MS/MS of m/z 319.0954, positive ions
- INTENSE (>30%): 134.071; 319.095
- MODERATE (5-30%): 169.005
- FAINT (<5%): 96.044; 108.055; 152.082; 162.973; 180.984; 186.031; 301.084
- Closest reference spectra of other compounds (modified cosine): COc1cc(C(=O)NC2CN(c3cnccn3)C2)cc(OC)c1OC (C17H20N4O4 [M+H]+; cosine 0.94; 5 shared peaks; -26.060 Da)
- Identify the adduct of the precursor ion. [M+H]+
- Formula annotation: C15H15ClN4O2
- Which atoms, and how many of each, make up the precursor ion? C15H16ClN4O2+
- Identify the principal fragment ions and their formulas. 186.031 C8H9ClNO2+; 169.005 C8H6ClO2+; 134.071 C7H8N3+
- Identified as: 5-chloro-2-methoxy-N-[1-(pyrazin-2-yl)azetidin-3-yl]benzamide
- Structure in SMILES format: COc1ccc(Cl)cc1C(=O)NC1CN(c2cnccn2)C1
- Instrument: Orbitrap ID-X
- Which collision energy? NCE 20
